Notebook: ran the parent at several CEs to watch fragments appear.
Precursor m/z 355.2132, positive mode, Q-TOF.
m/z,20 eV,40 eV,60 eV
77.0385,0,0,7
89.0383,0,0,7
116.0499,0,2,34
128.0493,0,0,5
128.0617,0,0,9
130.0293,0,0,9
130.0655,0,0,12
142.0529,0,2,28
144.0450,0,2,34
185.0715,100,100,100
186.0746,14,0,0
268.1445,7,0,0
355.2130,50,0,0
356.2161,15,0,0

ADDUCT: [M+H]+
FORMULA: C20H26N4O2
SMILES: CC1C(N2CCOCC2)CCN1C(=O)c1cn(C)nc1-c1ccccc1
